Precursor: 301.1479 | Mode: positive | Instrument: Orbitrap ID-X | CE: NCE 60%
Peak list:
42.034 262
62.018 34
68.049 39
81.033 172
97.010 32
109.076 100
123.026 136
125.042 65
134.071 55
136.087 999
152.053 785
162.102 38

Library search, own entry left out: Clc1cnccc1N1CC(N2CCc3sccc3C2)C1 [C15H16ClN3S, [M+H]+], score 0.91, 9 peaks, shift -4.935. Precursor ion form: [M+H]+. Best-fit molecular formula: C16H20N4S. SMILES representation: s1ccc2c1CCN(C1CN(c3ncnc(C)c3C)C1)C2.
